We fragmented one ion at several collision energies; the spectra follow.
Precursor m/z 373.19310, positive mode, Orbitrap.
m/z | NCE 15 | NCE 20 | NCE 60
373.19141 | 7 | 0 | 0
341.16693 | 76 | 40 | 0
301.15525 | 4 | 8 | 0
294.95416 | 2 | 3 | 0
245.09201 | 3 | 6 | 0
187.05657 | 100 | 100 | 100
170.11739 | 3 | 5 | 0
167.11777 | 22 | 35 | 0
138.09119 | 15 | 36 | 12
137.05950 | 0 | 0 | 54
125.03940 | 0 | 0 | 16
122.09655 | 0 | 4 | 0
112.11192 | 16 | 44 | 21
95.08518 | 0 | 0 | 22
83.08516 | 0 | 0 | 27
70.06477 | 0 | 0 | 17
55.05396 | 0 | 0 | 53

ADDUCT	[M+H]+
FRAGMENTS	341.16693 C17H23F2N2O3+, 187.05657 C9H9F2O2+, 167.11777 C9H15N2O+, 138.09119 C8H12NO+, 137.05950 C8H9O2+, 125.03940 C7H6FO+, 112.11192 C7H14N+, 95.08518 C7H11+
FORMULA	C18H26F2N2O4
SMILES	COc1ccc(CNC(=O)N2CCCC(C)(OC)CC2)cc1OC(F)F
